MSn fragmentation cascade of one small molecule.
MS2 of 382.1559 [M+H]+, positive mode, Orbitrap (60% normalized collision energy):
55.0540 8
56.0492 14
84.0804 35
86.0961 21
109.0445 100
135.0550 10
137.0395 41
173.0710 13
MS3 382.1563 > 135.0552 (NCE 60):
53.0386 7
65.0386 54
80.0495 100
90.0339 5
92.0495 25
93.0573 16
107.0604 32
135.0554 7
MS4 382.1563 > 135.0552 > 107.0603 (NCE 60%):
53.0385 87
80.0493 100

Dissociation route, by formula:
C21H21FN3O3+ -(C14H14FNO2)-> C7H7N2O+ -(CO)-> C6H7N2+
Q: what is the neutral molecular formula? C21H20FN3O3. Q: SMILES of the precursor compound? c1c(F)ccc2c1CC(C(=O)N1CCC(n3c(=O)[nH]c4ccccc43)CC1)O2.
